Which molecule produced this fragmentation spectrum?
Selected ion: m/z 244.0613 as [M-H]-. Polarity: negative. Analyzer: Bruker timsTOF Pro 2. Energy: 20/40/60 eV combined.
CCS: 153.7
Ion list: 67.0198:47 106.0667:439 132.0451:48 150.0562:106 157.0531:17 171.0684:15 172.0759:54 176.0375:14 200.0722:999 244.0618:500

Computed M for [M-H]-: 244.0613 + 1.0073 = 245.0686
10 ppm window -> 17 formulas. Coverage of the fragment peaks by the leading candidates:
C13H11NO4 -0.9 ppm, 96%
C5H13ClFN5O3 -2.1 ppm, 95%
C10H12FNO5 -5.6 ppm, 95%
Note: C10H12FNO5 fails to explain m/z 172.0759, but C13H11NO4 accounts for it as C11H10NO-.
Fragment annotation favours C13H11NO4, with a -0.9 ppm error and RDBE of 9.
MS2 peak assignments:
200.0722 C12H10NO2-, loss of carbon dioxide (CO2)
172.0759 C11H10NO-, loss of C2O3
150.0562 C8H8NO2-, loss of C5H2O2
132.0451 C8H6NO-, loss of C5H4O3
106.0667 C7H8N-, loss of C6H2O4
The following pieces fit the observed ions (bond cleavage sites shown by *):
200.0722 *c1ccc(NC(=O)c2ccoc2)cc1C
150.0562 *Nc1ccc(C(=O)O)c(C)c1
106.0667 *Nc1ccc(*)c(C)c1
The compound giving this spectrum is 4-(furan-3-amido)-2-methylbenzoic acid, C13H11NO4, SMILES Cc1cc(NC(=O)c2ccoc2)ccc1C(=O)O.
